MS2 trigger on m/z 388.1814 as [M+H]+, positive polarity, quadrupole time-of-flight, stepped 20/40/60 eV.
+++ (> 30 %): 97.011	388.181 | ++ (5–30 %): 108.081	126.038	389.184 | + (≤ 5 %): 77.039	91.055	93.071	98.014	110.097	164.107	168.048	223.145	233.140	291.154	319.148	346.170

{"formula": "C19H25N5O2S", "smiles": "CC(=O)N(Cc1ccsc1)C1CC12CCN(C(=O)C(C)n1cncn1)CC2"}
